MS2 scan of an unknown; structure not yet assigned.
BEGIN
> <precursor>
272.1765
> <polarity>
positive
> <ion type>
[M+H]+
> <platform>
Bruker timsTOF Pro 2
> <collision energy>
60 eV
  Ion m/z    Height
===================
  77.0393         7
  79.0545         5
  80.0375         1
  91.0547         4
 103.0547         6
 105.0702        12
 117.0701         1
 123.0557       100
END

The [M+H]+ assignment implies a neutral mass of 272.1765 - 1.0073 = 271.1692 Da.
There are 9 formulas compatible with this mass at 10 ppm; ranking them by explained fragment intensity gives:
C16H21N3O +2.8 ppm, 100%
C9H18FN9 +8.5 ppm, 100%
C13H22FN3O2 -1.4 ppm, 95%
C14H26NO2P -3.3 ppm, 95%
C13H25N3OS -9.6 ppm, 95%
Coverage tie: C16H21N3O and C9H18FN9. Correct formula C16H21N3O, mass error +2.8 ppm, RDBE 8.
Peak-by-peak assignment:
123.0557 C6H7N2O+, loss of C10H15N
105.0702 C8H9+, loss of C8H13N3O
103.0547 C8H7+, loss of C8H15N3O
79.0545 C6H7+, loss of C10H15N3O
77.0393 C6H5+, loss of C10H17N3O; phenyl
Fragment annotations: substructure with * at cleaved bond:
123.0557 *C(=O)c1cc(C)n(C)n1
105.0702 *c1ccc(CC)cc1
103.0547 *c1ccc(CC)cc1
79.0545 *c1ccc(*)cc1
Assigned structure O=C(NCCc1ccc(CC)cc1)c1cc(C)n(C)n1; molecular formula C16H21N3O.
